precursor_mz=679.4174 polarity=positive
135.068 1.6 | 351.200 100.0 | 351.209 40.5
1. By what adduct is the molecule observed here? [2M+Na]+
2. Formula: C20H28N2O2
3. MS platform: Bruker timsTOF Pro 2
4. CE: 20 eV
5. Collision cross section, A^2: 269.3
